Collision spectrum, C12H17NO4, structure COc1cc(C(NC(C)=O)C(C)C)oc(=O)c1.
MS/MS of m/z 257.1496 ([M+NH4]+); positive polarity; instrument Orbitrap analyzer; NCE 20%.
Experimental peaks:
125.0235:5 156.0657:2 181.0863:7 198.0768:9 198.1127:100 240.1234:22
